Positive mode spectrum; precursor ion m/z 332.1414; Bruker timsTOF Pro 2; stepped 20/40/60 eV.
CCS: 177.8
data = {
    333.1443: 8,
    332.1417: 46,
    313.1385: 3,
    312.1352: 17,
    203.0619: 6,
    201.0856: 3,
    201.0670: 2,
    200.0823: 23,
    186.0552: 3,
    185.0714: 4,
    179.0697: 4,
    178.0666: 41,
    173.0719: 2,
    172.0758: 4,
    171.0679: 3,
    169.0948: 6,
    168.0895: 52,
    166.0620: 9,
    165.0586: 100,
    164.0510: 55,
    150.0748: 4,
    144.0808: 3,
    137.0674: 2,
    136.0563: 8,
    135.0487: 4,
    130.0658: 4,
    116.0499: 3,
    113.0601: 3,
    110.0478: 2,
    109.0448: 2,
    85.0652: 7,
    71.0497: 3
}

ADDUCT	[M+H]+
FORMULA	C17H18FN3O3
PRECURSOR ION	C17H19FN3O3+
SMILES	c12cc(C)[nH]c1ccc(OCc1nnc(C3CCCOC3)o1)c2F
NAME	4-fluoro-2-methyl-5-{[5-(oxan-3-yl)-1,3,4-oxadiazol-2-yl]methoxy}-1H-indole
